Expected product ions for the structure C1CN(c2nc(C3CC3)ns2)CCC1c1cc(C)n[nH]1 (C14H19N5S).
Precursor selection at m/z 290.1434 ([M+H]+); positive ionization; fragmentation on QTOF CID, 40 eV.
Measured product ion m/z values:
++ (5-30%) at m/z 95.061,100.022,121.076,135.092,146.084,147.092,148.089,162.103,196.091,223.102.
+++ (above 30% of base peak) at m/z 109.076,127.033,149.108,163.111,191.129,290.143.
